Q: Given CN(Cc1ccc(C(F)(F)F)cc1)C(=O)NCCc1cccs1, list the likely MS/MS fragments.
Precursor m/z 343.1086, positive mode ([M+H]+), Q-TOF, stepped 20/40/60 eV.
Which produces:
343.1089 90
233.0903 65
216.0637 28
190.0844 21
159.0423 999
111.0266 118
109.0452 131
CCS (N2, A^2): 173.1
